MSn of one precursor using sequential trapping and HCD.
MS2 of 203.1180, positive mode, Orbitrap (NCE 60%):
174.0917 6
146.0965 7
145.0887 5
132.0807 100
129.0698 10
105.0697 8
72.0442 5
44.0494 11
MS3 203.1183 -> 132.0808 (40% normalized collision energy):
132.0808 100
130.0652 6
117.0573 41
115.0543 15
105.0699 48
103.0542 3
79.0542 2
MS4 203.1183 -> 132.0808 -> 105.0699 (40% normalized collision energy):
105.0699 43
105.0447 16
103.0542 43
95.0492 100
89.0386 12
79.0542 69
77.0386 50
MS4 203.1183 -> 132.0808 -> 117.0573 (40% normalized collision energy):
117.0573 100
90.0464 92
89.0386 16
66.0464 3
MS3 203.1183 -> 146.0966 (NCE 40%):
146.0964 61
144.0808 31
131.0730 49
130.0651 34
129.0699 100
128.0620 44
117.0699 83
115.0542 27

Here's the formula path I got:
C12H15N2O+ -(C3H5NO)-> C9H10N+ -(CHN)-> C8H9+
C12H15N2O+ -(C3H5NO)-> C9H10N+ -(CH3)-> C8H7N+
C12H15N2O+ -(C2H3NO)-> C10H12N+
- How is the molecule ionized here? [M+H]+
- Predicted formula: C12H14N2O
- Tentative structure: O=C1CNCC2c3ccccc3CCN12
- Name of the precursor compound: L-Praziquanamine
